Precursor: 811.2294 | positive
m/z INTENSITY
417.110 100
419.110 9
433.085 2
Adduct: [2M+Na]+
Neutral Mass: 394.1199
Formula: C18H22N2O6S
Instrument: Bruker timsTOF Pro 2
Collision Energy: 20 eV
Ccs: 268.6
